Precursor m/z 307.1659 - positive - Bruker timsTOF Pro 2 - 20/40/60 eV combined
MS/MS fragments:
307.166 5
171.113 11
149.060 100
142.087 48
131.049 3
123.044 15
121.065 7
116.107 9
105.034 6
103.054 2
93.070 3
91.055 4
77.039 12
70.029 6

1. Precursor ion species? [M+H]+
2. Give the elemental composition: C16H22N2O4
3. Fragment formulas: 171.113 C8H15N2O2+, 149.060 C9H9O2+, 142.087 C7H12NO2+, 123.044 C7H7O2+, 121.065 C8H9O+, 116.107 C6H14NO+, 77.039 C6H5+, 70.029 C3H4NO+
4. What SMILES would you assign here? CCC1CN(C(=O)NCc2ccc3c(c2)OCCO3)CCO1
